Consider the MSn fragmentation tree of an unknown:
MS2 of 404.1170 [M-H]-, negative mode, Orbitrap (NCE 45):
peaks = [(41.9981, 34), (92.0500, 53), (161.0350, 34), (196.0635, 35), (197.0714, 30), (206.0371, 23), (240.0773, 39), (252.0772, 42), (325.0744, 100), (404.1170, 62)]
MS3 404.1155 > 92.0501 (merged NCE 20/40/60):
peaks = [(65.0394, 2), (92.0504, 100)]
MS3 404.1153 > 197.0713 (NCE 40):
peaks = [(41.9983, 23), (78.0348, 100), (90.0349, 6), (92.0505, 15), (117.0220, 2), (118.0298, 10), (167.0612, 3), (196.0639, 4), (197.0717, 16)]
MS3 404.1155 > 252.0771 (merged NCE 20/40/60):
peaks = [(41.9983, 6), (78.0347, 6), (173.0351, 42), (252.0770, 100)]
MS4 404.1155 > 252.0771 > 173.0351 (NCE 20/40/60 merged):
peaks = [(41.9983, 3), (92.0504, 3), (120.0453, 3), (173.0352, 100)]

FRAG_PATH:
C23H19ClN3O2- -(C17H13ClN2O2)-> C6H6N-
C23H19ClN3O2- -(C11H10ClNO)-> C12H9N2O-
C23H19ClN3O2- -(C9H9Cl)-> C14H10N3O2- -(C5H5N)-> C9H5N2O2-
{"formula": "C23H20ClN3O2", "smiles": "O=C(NCC1(c2ccc(Cl)cc2)CC1)c1ccc(NC(=O)c2ccncc2)cc1"}
